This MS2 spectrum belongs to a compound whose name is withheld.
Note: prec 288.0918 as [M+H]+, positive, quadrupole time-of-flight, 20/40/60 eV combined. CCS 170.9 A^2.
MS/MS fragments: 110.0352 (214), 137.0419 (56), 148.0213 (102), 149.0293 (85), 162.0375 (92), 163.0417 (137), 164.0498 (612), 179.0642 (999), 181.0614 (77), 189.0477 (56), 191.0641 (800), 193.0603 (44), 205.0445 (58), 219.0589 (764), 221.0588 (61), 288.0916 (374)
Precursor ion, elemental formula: C13H14N5OS+. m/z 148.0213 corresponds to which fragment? C8H6NS+. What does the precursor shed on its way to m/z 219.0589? C2H3N3. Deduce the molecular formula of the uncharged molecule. C13H13N5OS. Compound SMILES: Cc1cc(C)c2nc(NC(=O)Cn3cncn3)sc2c1.
